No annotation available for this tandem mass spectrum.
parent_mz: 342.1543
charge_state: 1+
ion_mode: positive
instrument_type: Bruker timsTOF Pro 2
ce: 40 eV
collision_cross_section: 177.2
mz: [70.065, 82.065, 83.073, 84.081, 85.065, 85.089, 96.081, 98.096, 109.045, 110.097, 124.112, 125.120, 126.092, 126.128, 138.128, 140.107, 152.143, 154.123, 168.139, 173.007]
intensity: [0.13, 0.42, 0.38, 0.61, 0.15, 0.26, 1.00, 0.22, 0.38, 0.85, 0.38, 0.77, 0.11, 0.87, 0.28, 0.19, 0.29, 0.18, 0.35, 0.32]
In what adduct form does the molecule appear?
[M+H]+
Which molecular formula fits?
C17H24FNO3S
What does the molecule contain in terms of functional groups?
sulfonamide, benzene ring, piperidine, aryl fluoride
What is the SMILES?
Cc1cccc(S(=O)(=O)N2CCC(C3CCCOC3)CC2)c1F
